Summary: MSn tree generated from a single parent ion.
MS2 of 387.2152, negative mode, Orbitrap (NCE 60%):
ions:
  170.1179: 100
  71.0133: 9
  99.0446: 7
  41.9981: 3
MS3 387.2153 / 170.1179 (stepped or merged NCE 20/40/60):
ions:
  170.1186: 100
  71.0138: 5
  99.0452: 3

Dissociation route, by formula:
C19H27N6O3-, minus C10H11N5O gives C9H16NO2-
Question: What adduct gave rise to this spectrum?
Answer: [M-H]-
Question: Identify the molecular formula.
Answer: C19H28N6O3
Question: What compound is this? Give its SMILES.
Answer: CC(NC(=O)NC(c1nccn1C)c1nccn1C)C1CC(C(=O)O)C1(C)C
